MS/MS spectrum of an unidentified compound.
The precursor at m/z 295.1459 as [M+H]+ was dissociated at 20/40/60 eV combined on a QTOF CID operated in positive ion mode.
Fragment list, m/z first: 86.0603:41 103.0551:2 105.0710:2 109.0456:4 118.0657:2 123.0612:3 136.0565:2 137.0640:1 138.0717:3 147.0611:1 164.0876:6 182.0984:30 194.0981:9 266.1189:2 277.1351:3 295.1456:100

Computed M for [M+H]+: 295.1459 - 1.0073 = 294.1386
There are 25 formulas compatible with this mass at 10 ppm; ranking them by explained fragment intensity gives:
C15H19FN2O3 +2.2 ppm, 100%
C9H20FN6O2P +5.7 ppm, 97%
C8H16F2N8O2 +7.5 ppm, 97%
C10H22N4O4S +8.3 ppm, 87%
C8H19FN8OS -0.1 ppm, 56%
Fragments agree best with C15H19FN2O3, which has 7 rings plus double bonds and a +2.2 ppm error.
Identify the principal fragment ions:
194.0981 C11H13FNO+, loss of C4H7NO2
182.0984 C10H13FNO+, loss of C5H7NO2
164.0876 C10H11FN+, loss of C5H9NO3
109.0456 C7H6F+, loss of C8H14N2O3; fluorobenzyl
86.0603 C4H8NO+, loss of C11H12FNO2
Fragment-to-structure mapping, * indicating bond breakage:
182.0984 *N1CCOC(c2ccccc2F)C1
109.0456 *C(*)c1ccccc1F
86.0603 *C1CNCCO1
These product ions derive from O=C(C1CNCCO1)N1CCOC(c2ccccc2F)C1, molecular formula C15H19FN2O3.
